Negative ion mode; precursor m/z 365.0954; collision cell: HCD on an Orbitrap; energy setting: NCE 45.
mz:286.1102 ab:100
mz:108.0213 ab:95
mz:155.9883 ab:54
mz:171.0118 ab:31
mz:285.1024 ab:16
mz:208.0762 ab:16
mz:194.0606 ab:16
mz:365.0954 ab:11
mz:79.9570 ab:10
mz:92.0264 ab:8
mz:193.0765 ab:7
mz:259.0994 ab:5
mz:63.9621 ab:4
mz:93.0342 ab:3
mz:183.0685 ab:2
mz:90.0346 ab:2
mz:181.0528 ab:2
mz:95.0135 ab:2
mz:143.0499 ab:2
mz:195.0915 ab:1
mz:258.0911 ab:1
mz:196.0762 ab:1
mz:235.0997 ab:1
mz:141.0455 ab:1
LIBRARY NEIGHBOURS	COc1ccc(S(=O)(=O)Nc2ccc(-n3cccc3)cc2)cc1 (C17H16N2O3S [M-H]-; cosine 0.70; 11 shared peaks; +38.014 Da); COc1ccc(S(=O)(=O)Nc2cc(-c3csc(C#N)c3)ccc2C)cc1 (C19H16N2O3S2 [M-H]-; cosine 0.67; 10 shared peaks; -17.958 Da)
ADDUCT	[M-H]-
CANDIDATE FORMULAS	C17H16F2N2O5 (-0.1 ppm), C10H24FN2O7PS (+0.2 ppm), C20H18N2O3S (-3.1 ppm), C28H14O (-4.9 ppm); 69 CHNOPSFCl formulas within 5 ppm
FORMULA	C20H18N2O3S
FRAGMENTS	193.0765 C13H9N2-; 171.0118 C7H7O3S-; 155.9883 C6H4O3S-; 92.0264 C6H4O-; 79.9570 O3S-
GROUPS	methoxy, aniline nitrogen, sulfonamide, benzene ring, pyridine
SMILES	COc1ccc(S(=O)(=O)Nc2ccccc2C=Cc2ccncc2)cc1
